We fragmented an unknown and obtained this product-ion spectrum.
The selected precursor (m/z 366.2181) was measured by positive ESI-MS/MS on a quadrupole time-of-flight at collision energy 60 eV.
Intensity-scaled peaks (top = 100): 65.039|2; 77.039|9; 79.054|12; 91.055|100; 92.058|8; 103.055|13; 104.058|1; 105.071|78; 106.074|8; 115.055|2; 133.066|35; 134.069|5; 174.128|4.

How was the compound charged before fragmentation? [M+H]+
What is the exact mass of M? 365.2103
Can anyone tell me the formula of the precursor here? C22H28N3O2+
Assign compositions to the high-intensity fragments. 133.066 C9H9O+; 105.071 C8H9+; 91.055 C7H7+
Any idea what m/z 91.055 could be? C7H7+
Loss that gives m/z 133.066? C13H19N3O
Any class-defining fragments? 91.055 = benzyl/tropylium; 77.039 = phenyl
Top-ranked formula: C22H27N3O2
From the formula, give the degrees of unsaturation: 11
Present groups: tertiary amine, urea, benzene ring, piperidine
In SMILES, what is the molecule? O=C(NC1CCN(Cc2ccccc2)CC1)NC1CCOc2ccccc21
